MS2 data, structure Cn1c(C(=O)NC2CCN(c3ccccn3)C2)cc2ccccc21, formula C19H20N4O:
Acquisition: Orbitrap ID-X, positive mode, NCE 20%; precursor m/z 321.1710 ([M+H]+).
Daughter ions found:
132.0808 / 0.03 [C9H10N+]
147.0917 / 0.05 [C9H11N2+]
158.0601 / 1.00 [C10H8NO+]
190.0976 / 0.15 [C10H12N3O+]
321.1711 / 0.80 [C19H21N4O+]
